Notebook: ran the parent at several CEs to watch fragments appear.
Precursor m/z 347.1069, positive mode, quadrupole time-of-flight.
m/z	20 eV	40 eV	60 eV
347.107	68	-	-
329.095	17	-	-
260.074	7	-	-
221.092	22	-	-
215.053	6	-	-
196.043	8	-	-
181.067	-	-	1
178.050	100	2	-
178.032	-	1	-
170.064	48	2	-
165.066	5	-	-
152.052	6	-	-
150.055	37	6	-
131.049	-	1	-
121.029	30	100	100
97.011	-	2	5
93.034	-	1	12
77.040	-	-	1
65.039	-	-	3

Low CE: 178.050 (C9H8NO3+) most intense. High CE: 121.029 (C7H5O2+) most intense.
Q: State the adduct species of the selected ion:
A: [M+H]+
Q: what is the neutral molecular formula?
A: C17H18N2O4S
Q: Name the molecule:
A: 2-{2-[2-(thiophen-3-yl)morpholine-4-carbonyl]phenoxy}acetamide
Q: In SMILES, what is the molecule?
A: C1(c2ccsc2)CN(C(=O)c2ccccc2OCC(N)=O)CCO1
